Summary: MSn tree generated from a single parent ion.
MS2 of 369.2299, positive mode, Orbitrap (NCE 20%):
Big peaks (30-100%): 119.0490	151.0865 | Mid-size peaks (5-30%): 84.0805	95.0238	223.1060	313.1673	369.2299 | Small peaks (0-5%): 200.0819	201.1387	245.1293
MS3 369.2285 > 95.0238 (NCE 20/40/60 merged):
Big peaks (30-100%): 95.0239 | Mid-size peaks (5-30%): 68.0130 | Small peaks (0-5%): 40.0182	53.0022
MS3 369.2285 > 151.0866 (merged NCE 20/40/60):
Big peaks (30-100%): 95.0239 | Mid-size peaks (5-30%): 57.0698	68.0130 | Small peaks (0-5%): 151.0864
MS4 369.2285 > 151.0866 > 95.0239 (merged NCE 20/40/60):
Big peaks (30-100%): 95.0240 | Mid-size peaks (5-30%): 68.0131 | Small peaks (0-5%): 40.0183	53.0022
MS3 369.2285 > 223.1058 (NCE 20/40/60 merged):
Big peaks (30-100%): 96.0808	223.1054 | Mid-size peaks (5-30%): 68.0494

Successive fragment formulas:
C21H29N4O2+ -(C17H26N2O)-> C4H3N2O+
C21H29N4O2+ -(C13H18N2O)-> C8H11N2O+ -(C4H8)-> C4H3N2O+
Anyone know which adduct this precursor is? [M+H]+. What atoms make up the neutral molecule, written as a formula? C21H28N4O2. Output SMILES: Cc1ccccc1C(=O)NC1CCN(C(=O)c2cnn(C(C)(C)C)c2)CC1.
